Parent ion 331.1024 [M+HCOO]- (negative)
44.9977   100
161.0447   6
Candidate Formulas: C12H21F3S2 (+1.8 ppm), C14H17ClF2N2 (-2.2 ppm), C13H18O7 (-3.7 ppm), C15H12F2N4 (+4.2 ppm), C8H20FN4O2PS (+4.7 ppm); 18 CHNOPSFCl formulas within 5 ppm
Formula: C13H18O7
Np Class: Shikimates and Phenylpropanoids; Phenylpropanoids (C6-C3); Cinnamic acids and derivatives
Smiles: COc1ccc(OC2OC(CO)C(O)C(O)C2O)cc1
Name: Methylarbutin
Instrument: Orbitrap ID-X
Collision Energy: 20% (normalized)
